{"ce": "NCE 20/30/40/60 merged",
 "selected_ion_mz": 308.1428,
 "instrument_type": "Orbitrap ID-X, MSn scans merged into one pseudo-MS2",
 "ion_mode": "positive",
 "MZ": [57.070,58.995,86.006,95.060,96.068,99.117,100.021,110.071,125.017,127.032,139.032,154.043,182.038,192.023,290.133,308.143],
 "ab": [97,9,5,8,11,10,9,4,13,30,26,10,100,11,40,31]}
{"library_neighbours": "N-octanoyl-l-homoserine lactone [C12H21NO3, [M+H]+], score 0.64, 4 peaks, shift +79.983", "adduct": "[M+H]+", "candidate_formulas": "C15H21N3O2S (+0.2 ppm), C13H15F2N7 (-0.6 ppm), C13H23FNO4P (+2.1 ppm), C10H16F3N7O (-4.3 ppm); 13 CHNOPSFCl formulas within 5 ppm", "formula": "C15H21N3O2S", "diagnostic_ions": "57.070 = butyl cation", "smiles": "CCCC(CCC)C(=O)Nc1c(C)nc2sccn2c1=O"}
